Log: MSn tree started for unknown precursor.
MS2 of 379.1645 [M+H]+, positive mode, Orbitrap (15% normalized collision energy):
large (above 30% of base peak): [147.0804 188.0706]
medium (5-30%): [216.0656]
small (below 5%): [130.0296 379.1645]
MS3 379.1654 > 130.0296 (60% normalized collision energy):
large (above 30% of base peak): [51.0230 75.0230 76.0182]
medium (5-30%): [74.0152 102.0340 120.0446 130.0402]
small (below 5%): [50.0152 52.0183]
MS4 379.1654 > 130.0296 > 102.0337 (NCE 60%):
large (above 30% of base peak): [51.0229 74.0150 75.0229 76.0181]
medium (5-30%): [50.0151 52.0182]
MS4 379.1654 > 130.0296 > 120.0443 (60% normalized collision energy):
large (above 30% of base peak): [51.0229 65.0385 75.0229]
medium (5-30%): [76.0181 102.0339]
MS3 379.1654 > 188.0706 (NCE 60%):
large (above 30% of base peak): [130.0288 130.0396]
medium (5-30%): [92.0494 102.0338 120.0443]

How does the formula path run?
C22H23N2O4+ -(C14H19NO3)-> C8H4NO+ -(CO)-> C7H4N+
C22H23N2O4+ -(C11H13NO2)-> C11H10NO2+
Q: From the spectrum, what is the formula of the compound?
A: C22H22N2O4
Q: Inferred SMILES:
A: CC(C)(C(=O)NCc1cccc2c1CCOC2)N1C(=O)c2ccccc2C1=O
